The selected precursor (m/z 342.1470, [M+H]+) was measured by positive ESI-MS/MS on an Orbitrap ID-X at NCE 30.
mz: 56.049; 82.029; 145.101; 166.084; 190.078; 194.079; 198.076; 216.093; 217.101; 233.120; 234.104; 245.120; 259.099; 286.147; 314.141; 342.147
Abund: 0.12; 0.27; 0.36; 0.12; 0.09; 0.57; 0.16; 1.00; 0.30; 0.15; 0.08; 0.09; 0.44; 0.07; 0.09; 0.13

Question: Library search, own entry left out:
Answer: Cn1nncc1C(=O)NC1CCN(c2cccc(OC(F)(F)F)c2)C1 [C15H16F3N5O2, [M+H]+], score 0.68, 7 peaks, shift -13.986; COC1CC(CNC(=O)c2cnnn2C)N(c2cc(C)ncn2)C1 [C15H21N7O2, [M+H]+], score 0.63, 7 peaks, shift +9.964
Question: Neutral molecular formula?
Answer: C16H16FN7O
Question: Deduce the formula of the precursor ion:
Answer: C16H17FN7O+
Question: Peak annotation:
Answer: 259.099 C13H12FN4O+; 233.120 C12H14FN4+; 216.093 C12H11FN3+; 190.078 C10H9FN3+; 82.029 C4H4NO+; 56.049 C3H6N+
Question: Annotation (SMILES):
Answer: Cn1nncc1C(=O)NC1CCc2nnc(-c3ccc(F)cc3)n2C1
